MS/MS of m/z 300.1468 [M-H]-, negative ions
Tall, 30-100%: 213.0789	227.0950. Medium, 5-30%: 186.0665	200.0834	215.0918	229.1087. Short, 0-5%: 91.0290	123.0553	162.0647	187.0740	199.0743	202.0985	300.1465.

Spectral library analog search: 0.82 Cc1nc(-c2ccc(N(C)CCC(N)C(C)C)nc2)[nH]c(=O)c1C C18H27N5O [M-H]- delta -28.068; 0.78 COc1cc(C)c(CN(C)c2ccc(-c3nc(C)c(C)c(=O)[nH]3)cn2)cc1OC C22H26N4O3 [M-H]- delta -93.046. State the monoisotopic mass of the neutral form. 301.1539. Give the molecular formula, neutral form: C15H19N5O2. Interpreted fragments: 229.1087 C12H13N4O-; 227.0950 C12H11N4O-; 215.0918 C11H11N4O-; 213.0789 C11H9N4O-; 202.0985 C11H12N3O-; 200.0834 C11H10N3O-; 186.0665 C10H8N3O-. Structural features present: amide, pyridine, pyrimidine. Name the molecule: 2-{[5-(4,5-dimethyl-6-oxo-1,6-dihydropyrimidin-2-yl)pyridin-2-yl]amino}-N-ethylacetamide. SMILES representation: n1c(-c2ccc(NCC(=O)NCC)nc2)[nH]c(=O)c(C)c1C. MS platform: Bruker timsTOF Pro 2. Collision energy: 40 eV. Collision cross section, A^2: 181.8.
